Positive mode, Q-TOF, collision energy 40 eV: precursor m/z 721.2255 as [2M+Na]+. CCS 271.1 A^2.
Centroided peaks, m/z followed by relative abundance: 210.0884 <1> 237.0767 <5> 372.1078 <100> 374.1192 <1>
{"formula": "C18H15N5O3", "smiles": "CCn1cnnc1-c1cccc(NC(=O)c2cc(-c3ccco3)on2)c1"}
